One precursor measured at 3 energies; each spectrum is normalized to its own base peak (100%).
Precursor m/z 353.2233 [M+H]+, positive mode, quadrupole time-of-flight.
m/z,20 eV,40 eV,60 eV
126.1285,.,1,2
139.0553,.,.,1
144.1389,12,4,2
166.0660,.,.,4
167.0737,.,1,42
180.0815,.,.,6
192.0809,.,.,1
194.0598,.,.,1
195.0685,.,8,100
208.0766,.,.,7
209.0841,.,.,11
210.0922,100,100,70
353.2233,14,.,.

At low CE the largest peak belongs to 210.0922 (C14H12NO+); by high CE, 195.0685 (C13H9NO+) is largest.
Label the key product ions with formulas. 210.0922 C14H12NO+, 209.0841 C14H11NO+, 195.0685 C13H9NO+, 167.0737 C12H9N+, 144.1389 C8H18NO+
Based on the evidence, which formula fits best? C22H28N2O2
2D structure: CCCC1(CO)CCN(C(=O)c2ccccc2Nc2ccc(C)cc2)C1
